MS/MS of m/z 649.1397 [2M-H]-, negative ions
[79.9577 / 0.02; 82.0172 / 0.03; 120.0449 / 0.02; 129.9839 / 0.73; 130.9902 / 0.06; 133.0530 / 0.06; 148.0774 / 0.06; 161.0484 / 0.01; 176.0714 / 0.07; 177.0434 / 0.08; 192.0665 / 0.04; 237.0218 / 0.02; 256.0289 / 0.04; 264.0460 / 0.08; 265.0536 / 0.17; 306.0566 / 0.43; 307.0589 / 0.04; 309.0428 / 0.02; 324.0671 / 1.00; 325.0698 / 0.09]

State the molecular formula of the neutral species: C13H15N3O5S. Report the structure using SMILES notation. COc1ccc(CCC(=O)O)cc1NS(=O)(=O)c1cn[nH]c1. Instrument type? Bruker timsTOF Pro 2. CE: 60 eV. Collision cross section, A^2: 224.2.
